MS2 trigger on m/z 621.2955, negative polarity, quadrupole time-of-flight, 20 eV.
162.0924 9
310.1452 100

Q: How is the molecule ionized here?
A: [2M-H]-
Q: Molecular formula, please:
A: C19H21NO3
Q: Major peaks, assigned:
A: 310.1452 C19H20NO3-; 162.0924 C10H12NO-
Q: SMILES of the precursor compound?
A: Cc1ccccc1CCC(=O)NCC(C(=O)O)c1ccccc1
